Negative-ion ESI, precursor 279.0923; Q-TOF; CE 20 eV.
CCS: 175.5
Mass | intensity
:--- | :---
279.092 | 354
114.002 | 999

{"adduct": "[M-H]-", "formula": "C12H16N4O2S", "rdbe": "7", "smiles": "Cc1cc(NC(=O)CCn2c(C)csc2=O)n(C)n1"}
